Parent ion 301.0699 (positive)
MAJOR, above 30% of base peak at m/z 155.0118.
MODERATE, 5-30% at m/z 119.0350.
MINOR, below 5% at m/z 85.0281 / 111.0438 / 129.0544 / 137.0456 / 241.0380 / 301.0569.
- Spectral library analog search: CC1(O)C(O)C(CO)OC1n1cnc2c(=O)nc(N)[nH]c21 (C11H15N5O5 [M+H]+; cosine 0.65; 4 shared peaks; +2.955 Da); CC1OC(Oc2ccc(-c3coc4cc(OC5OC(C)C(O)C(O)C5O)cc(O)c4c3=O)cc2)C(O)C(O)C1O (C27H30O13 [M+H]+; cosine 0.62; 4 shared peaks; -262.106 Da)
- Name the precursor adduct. [M+H]+
- Candidate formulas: C11H13ClN4O4 (+0.3 ppm), C10H5FN10O (-1.9 ppm), C13H4N10 (+1.9 ppm), C10H21O4PS2 (+2.5 ppm), C8H14ClFN4O5 (-3.5 ppm); 30 CHNOPSFCl formulas within 5 ppm
- Write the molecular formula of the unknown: C11H13ClN4O4
- SMILES: CC1(O)C(O)C(CO)OC1n1cnc2c(Cl)ncnc21
- MS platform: Orbitrap ID-X
- Energy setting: NCE 20/30/60 merged
